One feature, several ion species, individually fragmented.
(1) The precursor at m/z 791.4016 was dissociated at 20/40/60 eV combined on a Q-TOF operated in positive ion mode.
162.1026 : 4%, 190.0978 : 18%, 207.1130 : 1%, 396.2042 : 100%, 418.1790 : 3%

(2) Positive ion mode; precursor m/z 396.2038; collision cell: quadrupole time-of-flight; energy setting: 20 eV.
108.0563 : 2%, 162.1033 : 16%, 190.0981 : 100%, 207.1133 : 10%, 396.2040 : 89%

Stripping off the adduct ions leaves 395.1972 from 791.4016 as [2M+H]+; 395.1965 from 396.2038 as [M+H]+.
Formula:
C21H25N5O3
Which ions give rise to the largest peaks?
from the [2M+H]+ precursor, 396.2042 C21H26N5O3+, 190.0978 C10H12N3O+, 162.1026 C9H12N3+
What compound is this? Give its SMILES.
COc1ccc(NC(=O)C2CCN(c3ncccn3)CC2)cc1N1CCCC1=O
